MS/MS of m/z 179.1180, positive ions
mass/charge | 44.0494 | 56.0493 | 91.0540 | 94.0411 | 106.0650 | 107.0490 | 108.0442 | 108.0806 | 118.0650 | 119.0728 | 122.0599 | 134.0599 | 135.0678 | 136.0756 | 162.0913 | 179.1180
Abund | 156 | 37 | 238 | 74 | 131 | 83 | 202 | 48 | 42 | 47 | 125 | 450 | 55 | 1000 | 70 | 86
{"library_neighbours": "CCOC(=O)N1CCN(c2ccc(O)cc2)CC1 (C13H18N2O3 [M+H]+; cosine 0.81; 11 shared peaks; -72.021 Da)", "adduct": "[M+H]+", "neutral_mass": "178.1106", "candidate_formulas": "C10H14N2O (+0.6 ppm)", "formula": "C10H14N2O", "smiles": "Oc1ccc(N2CCNCC2)cc1", "name": "1-(4-Hydroxyphenyl)piperazine", "instrument": "Orbitrap ID-X", "collision_energy": "NCE 45%"}
